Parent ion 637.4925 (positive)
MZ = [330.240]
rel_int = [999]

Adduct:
[2M+Na]+
Elemental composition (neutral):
C19H33NO2
Main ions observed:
330.240 C19H33NNaO2+
Instrument:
Bruker timsTOF Pro 2
Collision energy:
40 eV
Collision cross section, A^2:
266.2
